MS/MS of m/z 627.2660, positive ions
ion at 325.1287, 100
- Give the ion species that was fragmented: [2M+Na]+
- Give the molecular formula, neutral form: C15H18N4O3
- Determine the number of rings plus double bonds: 9
- MS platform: Bruker timsTOF Pro 2
- Collision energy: stepped 20/40/60 eV
- Collision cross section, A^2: 229.4
